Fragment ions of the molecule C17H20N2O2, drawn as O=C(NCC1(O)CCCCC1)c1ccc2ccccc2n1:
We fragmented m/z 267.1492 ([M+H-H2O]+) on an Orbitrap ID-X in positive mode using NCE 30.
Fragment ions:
s (30-100%):
95.085, 146.060, 173.071
m (5-30%):
67.054
w (0-5%):
93.070, 185.072, 249.139, 267.152
